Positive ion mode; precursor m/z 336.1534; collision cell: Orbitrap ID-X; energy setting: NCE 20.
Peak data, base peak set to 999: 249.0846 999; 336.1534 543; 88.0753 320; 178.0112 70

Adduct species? [M+H]+
Which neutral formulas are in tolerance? C14H20F3N3O3 (+1.3 ppm), C10H19F2N9S (+2.7 ppm), C9H24ClF2N7S (-2.8 ppm); 22 CHNOPSFCl formulas within 5 ppm
Suggest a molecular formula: C14H20F3N3O3
Composition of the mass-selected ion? C14H21F3N3O3+
Observed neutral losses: C4H9NO (morpholine) to 249.0846
Inferred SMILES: Cc1noc(C(F)(F)F)c1C(=O)NCC(C)(C)N1CCOCC1
